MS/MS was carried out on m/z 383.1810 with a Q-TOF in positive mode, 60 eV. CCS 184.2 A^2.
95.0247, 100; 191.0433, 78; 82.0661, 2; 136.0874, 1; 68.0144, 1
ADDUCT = [M+H]+
FORMULA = C17H21F3N6O
SMILES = C1CN(C(=O)c2cnn(CCC(F)(F)F)c2)CCC1c1nncn1C1CC1
